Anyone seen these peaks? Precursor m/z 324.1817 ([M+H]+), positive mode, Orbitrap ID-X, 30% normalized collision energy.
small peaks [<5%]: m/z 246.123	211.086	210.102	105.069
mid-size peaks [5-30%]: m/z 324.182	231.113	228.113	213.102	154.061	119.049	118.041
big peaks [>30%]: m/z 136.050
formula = C18H21N5O
fragments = 228.113 C13H14N3O+; 213.102 C13H13N2O+; 136.050 C6H6N3O+
groups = amide, benzene ring, pyrazole
smiles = Cc1cc(C)n(Cc2cccc(C(=O)Nc3c(C)n[nH]c3C)c2)n1
